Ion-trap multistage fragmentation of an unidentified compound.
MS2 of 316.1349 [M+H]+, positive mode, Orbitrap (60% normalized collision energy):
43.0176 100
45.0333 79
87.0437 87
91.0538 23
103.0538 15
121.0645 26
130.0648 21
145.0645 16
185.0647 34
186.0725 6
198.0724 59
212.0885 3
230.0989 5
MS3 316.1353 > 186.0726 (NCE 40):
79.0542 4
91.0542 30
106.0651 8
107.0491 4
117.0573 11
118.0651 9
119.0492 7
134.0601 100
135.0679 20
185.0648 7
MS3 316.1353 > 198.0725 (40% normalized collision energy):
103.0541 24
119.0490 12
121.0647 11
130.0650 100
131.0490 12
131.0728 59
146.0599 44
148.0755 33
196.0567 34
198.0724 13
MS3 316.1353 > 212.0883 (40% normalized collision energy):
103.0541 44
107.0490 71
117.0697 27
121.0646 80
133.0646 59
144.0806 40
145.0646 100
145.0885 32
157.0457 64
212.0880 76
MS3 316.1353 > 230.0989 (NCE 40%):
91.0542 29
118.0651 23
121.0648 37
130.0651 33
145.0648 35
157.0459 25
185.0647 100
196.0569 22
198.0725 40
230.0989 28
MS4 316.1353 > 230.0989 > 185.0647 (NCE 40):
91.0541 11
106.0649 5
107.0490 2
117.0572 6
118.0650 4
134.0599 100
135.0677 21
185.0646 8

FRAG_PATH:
C15H20F2NO4+ -(C6H10O3)-> C9H10F2NO+
C15H20F2NO4+ -(C5H10O3)-> C10H10F2NO+
C15H20F2NO4+ -(C4H8O3)-> C11H12F2NO+
C15H20F2NO4+ -(C4H6O2)-> C11H14F2NO2+ -(C2H5O)-> C9H9F2NO+
FORMULA: C15H19F2NO4
SMILES: O=C(O)CCCN1CCOC(c2ccc(OC(F)F)cc2)C1
